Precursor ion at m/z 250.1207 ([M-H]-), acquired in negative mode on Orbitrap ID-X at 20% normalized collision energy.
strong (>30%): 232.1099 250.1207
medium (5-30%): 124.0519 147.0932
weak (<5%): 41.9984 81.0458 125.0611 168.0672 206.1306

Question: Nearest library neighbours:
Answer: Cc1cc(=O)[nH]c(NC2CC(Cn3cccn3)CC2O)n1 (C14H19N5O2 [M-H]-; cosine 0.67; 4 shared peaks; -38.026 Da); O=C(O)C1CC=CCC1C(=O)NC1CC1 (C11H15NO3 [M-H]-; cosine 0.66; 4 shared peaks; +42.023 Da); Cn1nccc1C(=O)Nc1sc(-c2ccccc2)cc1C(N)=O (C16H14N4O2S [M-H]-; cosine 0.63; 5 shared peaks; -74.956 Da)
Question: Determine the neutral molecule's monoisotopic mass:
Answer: 251.1270
Question: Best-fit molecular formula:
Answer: C12H17N3O3
Question: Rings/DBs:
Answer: 6
Question: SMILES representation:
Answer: Cc1cc(C(=O)NC2CCC(C(=O)O)CC2)n[nH]1
